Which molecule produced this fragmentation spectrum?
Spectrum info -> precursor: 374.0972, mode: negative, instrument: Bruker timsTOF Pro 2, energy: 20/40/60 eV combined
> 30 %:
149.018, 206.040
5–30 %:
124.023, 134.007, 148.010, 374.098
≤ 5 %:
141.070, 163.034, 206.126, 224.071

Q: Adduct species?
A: [M-H]-
Q: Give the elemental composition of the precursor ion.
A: C21H16N3O2S-
Q: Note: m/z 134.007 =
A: C7H4NS-
Q: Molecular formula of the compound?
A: C21H17N3O2S
Q: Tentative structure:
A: O=C(Cc1cccc2ccccc12)NCC(=O)Nc1nc2ccccc2s1
Q: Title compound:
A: N-{[(1,3-benzothiazol-2-yl)carbamoyl]methyl}-2-(naphthalen-1-yl)acetamide
